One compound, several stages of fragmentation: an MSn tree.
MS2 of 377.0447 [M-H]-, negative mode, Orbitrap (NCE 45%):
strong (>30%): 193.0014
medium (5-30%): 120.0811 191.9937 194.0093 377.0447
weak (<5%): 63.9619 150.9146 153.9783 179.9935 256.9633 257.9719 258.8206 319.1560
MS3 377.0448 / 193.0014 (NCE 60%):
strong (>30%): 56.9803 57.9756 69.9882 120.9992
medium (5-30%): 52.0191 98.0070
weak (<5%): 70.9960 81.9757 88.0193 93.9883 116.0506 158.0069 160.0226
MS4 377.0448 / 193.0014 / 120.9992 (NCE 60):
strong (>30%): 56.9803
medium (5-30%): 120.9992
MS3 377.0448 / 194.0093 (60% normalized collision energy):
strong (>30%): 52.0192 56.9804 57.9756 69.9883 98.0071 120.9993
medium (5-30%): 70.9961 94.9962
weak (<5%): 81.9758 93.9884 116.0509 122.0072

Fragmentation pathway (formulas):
C17H17N2O2S3-, minus C8H10NO2S gives C9H7NS2-, minus C3H4S gives C6H3NS-
C17H17N2O2S3-, minus C8H9NO2S gives C9H8NS2-
Chemical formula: C17H18N2O2S3
Predicted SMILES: CCc1ccccc1NS(=O)(=O)c1cc(-c2nc(C)cs2)sc1C
Proposed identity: N-(2-ethylphenyl)-2-methyl-5-(4-methyl-1,3-thiazol-2-yl)thiophene-3-sulfonamide
